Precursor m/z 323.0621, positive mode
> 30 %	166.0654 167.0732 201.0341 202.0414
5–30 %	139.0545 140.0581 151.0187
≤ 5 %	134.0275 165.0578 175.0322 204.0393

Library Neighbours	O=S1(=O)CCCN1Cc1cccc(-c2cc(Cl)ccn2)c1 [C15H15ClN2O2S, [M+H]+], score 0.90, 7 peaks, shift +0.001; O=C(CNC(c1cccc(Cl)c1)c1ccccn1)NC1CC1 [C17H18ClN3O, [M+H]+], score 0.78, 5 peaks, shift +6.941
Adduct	[M+H]+
Formula	C15H15ClN2O2S
Precursor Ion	C15H16ClN2O2S+
Rdbe	9
Smiles	O=S1(=O)CCCN1Cc1cccc(-c2ncccc2Cl)c1
Name	2-{[3-(3-chloropyridin-2-yl)phenyl]methyl}-1lambda6,2-thiazolidine-1,1-dione
Instrument	Bruker timsTOF Pro 2
Collision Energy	60 eV
Ccs	165.7
